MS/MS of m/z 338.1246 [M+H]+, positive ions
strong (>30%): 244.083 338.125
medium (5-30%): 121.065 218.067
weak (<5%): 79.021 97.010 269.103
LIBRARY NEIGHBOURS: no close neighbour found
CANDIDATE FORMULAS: C17H15N5O3 (-0.5 ppm), C12H16ClN9O (+2.0 ppm), C10H21ClN7O2P (-2.9 ppm); 29 CHNOPSFCl formulas within 5 ppm
FORMULA: C17H15N5O3
RDBE: 13
SMILES: O=c1c2cnn(CCOc3ccccc3)c2ncn1Cc1ccon1
INSTRUMENT: Orbitrap ID-X
COLLISION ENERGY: 20% (normalized)
